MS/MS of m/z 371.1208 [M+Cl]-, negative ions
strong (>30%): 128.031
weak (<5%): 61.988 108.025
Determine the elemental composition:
C15H18F2N6O
Moieties:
urea; benzene ring; pyrimidine; aryl fluoride
Which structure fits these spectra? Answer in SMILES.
CN(C)c1ncc(NC(=O)Nc2cc(F)cc(F)c2)c(N(C)C)n1
Instrument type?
Orbitrap ID-X
Energy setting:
60% (normalized)
